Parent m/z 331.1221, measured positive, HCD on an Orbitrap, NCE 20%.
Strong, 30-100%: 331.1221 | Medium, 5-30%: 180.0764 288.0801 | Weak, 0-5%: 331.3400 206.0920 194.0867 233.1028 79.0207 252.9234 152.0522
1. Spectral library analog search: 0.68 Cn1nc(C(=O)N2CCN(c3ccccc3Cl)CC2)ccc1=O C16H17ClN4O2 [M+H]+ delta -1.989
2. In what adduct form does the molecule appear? [M+H-H2O]+
3. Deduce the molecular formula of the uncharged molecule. C16H20N4O3S
4. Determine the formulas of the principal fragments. 288.0801 C14H14N3O2S+, 206.0920 C10H12N3O2+, 194.0867 C10H14N2S+, 180.0764 C8H10N3O2+
5. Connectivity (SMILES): Cn1nc(C(=O)N2CCN(CC(O)c3cccs3)CC2)ccc1=O
